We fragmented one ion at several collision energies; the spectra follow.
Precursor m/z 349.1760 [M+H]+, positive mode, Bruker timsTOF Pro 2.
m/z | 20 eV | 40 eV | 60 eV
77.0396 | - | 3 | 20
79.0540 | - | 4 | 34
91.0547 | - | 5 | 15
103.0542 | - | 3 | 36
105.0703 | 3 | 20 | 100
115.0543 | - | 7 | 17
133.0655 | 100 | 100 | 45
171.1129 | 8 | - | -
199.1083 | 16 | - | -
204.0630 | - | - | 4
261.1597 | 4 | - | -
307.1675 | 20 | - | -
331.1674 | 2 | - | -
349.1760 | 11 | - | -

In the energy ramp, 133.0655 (C9H9O+) starts as the base peak and 105.0703 (C8H9+) ends as it.
Formula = C18H24N2O5
Smiles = CCc1ccccc1C(=O)N1CCOC(CN(CC(=O)O)C(C)=O)C1
